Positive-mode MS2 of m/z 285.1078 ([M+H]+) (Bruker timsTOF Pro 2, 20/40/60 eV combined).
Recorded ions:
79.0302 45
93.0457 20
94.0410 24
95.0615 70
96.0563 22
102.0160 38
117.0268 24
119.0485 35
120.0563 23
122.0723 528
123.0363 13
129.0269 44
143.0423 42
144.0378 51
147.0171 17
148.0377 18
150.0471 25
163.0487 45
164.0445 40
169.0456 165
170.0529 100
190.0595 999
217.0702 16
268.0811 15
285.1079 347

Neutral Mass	284.0997
Precursor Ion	C11H12F3N6+
Fragments	190.0595 C7H7F3N3+, 170.0529 C7H6F2N3+, 164.0445 C5H5F3N3+, 144.0378 C5H4F2N3+, 143.0423 C6H5F2N2+, 129.0269 C5H3F2N2+, 122.0723 C6H8N3+, 79.0302 C4H3N2+
Formula	C11H11F3N6
Rdbe	8
Groups	aniline nitrogen; pyrimidine; trifluoromethyl
Smiles	FC(F)(F)c1ccnc(NCCNc2cnccn2)n1
